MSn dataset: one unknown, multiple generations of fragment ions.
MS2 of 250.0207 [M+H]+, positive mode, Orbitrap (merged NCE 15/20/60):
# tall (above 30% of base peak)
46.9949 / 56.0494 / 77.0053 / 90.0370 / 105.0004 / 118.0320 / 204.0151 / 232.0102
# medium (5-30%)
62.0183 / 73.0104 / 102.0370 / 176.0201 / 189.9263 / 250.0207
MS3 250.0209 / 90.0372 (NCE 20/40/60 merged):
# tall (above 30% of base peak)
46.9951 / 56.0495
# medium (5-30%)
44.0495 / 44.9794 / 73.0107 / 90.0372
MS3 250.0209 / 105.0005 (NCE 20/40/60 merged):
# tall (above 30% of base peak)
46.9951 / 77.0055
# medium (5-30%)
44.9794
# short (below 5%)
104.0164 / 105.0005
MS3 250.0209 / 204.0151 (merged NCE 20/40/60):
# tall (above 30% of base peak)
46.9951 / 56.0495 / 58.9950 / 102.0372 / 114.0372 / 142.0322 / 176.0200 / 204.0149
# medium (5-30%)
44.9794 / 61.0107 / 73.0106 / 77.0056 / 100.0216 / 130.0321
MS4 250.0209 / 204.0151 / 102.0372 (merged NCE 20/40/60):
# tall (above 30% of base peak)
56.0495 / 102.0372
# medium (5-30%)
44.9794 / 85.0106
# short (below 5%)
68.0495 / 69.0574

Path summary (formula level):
C8H12NO4S2+, minus C5H4O4S gives C3H8NS+
C8H12NO4S2+, minus C5H7NO2S gives C3H5O2S+
C8H12NO4S2+, minus CH2O2 gives C7H10NO2S2+, minus C3H2O2S gives C4H8NS+
- What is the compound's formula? C8H11NO4S2
- Report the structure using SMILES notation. O=C(CSCC(=O)O)NC1CCSC1=O
- Record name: Erdosteine
